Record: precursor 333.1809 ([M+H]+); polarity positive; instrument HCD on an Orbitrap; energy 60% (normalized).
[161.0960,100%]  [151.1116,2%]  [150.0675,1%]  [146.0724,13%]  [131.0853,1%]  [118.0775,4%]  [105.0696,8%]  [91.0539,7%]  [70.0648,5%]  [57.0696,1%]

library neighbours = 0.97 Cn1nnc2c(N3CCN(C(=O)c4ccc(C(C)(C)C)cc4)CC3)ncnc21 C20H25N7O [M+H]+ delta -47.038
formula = C18H24N2O4
precursor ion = C18H25N2O4+
fragments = 161.0960 C11H13O+; 146.0724 C10H10O+; 118.0775 C9H10+; 70.0648 C4H8N+
rdbe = 8
smiles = O=C(O)C(NC(=O)CNC(=O)c1ccc(C(C)(C)C)cc1)C1CC1
